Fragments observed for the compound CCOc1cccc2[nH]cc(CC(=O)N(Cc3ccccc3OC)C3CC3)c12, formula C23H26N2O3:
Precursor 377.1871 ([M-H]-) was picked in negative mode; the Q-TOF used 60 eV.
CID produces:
144.045:100[C9H6NO-] 132.045:86[C8H6NO-] 131.037:22[C8H5NO-] 104.051:13[C7H6N-] 171.032:8[C10H5NO2-] 131.046:8 146.061:5[C9H8NO-] 182.060:5[C12H8NO-] 158.060:5[C10H8NO-] 169.038:5
CCS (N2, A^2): 188.2
